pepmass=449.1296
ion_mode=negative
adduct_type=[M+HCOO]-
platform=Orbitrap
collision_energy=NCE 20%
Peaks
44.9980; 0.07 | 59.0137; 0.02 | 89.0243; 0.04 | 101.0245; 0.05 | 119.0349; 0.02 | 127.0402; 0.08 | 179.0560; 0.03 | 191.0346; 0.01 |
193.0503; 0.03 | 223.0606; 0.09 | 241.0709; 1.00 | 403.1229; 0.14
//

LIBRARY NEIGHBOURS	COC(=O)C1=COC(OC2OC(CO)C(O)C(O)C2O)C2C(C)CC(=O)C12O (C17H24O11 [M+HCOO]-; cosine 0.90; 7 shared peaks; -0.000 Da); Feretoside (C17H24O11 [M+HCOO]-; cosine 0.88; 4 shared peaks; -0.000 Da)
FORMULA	C17H24O11
SMILES	OC1(CO)C=CC2C(C(=O)OC)=COC(OC3OC(CO)C(O)C(O)C3O)C21
NAME	Gardenoside
REPORTED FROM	Gardenia jasminoides, Galium mollugo, Catunaregam nilotica, Tocoyena formosa and others
